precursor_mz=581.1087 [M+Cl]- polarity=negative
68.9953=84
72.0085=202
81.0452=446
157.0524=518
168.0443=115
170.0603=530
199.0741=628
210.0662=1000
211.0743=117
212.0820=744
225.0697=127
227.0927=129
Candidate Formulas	C25H22ClF3N6O3 (-0.2 ppm), C18H24F2N10O4S2 (+0.3 ppm), C34H24FO4P (-0.6 ppm), C18H27ClF3N6O6P (+4.2 ppm), C39H18N2O2 (+4.5 ppm); 340 CHNOPSFCl formulas within 5 ppm
Formula	C25H22ClF3N6O3
Precursor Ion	C25H22Cl2F3N6O3-
Fragments	212.0820 C12H10N3O-, 81.0452 C4H5N2-, 72.0085 C2H2NO2-, 68.9953 CF3-
Class	Organic acids and derivatives > Carboxylic acids and derivatives > Amino acids, peptides, and analogues
Groups	carboxylic acid, primary amine, benzene ring, pyrazole, pyrimidine, trifluoromethyl, aryl chloride
Smiles	Cc1ccn(-c2cc(Cl)ccc2C(Oc2cc(-c3ccc(CC(N)C(=O)O)cc3)nc(N)n2)C(F)(F)F)n1
Name	Telotristat
Instrument	Orbitrap ID-X
Collision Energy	60% (normalized)
